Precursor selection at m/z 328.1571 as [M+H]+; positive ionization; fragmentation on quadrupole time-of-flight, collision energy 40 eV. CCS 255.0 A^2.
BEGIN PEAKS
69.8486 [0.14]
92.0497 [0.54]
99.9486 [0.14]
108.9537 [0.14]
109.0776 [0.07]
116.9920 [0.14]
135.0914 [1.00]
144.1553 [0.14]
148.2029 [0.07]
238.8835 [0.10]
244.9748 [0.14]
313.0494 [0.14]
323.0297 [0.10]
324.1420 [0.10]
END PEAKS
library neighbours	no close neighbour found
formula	C17H18FN5O
fragments	135.0914 C8H11N2+, 92.0497 C6H6N+
smiles	CN(C)c1ncccc1CNC(=O)NCc1ccc(C#N)cc1F
